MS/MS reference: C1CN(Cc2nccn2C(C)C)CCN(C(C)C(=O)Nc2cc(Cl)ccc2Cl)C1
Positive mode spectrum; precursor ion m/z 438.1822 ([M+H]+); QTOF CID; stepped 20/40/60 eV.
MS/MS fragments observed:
      M/Z Abundance       Ion
  438.183       100 C21H30Cl2N5O+
  123.093        27  C7H11N2+
  328.099        22 C15H20Cl2N3O+
   81.046        15   C4H5N2+
  112.101        15  C6H12N2+
  259.041         6 C11H13Cl2N2O+
  254.014         4 C12H10Cl2NO+
  139.124         3  C8H15N2+
   96.082         2   C6H10N+
  188.004         2 C8H8Cl2N+
